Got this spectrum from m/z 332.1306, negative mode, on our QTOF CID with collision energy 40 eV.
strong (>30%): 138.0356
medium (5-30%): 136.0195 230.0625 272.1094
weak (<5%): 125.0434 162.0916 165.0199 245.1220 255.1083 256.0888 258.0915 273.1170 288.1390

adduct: [M-H]-
neutral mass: 333.1376
candidate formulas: C18H20FNO4 (+0.7 ppm), C15H21F2NO5 (-2.7 ppm), C21H19NO3 (+4.2 ppm), C12H25ClFNO6 (+7.3 ppm), C8H24ClN7O3S (+8.7 ppm); 50 CHNOPSFCl formulas within 10 ppm
formula: C18H20FNO4
precursor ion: C18H19FNO4-
fragments: 288.1390 C17H19FNO2-, 273.1170 C16H16FNO2-, 272.1094 C16H15FNO2-, 230.0625 C13H9FNO2-, 138.0356 C7H5FNO-
rdbe: 9
smiles: COc1ccc(C(NC(=O)C2CC3C=CC2CC3)C(=O)O)cc1F
